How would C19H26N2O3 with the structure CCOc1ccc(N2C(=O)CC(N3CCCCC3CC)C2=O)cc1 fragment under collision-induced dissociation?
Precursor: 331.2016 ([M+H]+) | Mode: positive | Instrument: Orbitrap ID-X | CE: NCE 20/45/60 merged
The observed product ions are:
m/z,intensity [%]
44.0495,8
55.0178,5
55.0542,35
58.0651,3
69.0698,4
97.1010,5
124.1120,4
136.0757,3
140.1433,7
150.0914,3
162.0551,4
166.1227,3
190.0863,3
205.0972,3
207.1128,3
218.0814,5
235.1075,3
247.1076,5
303.2066,4
331.2009,100
